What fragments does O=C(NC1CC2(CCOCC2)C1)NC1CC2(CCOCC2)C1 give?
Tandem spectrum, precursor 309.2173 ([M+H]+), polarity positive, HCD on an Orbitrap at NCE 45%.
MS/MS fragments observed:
mz=309.217 height=7 ann=C17H29N2O3+,
mz=185.128 height=6 ann=C9H17N2O2+,
mz=142.122 height=17 ann=C8H16NO+,
mz=125.096 height=11 ann=C8H13O+,
mz=107.085 height=33 ann=C8H11+,
mz=95.085 height=10 ann=C7H11+,
mz=81.069 height=100 ann=C6H9+,
mz=79.054 height=32 ann=C6H7+,
mz=61.039 height=12 ann=CH5N2O+,
mz=56.049 height=10 ann=C3H6N+,
mz=55.054 height=11 ann=C4H7+
